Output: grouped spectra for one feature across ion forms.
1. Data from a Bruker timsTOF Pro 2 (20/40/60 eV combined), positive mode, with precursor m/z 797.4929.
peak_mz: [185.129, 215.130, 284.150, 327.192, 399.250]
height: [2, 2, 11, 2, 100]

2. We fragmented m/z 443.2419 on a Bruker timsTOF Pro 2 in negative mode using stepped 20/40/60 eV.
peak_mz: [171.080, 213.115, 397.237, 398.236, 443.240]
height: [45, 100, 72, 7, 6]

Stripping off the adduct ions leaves 398.2428 from 797.4929 as [2M+H]+; 398.2437 from 443.2419 as [M+HCOO]-.
{"formula": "C21H30N6O2", "fragments": "from the [M+HCOO]- precursor, 397.237 C21H29N6O2-, 213.115 C12H13N4-", "smiles": "CC1(C)COCCN1CCNC(=O)N1CCn2c(Cc3ccccc3)nnc2C1"}
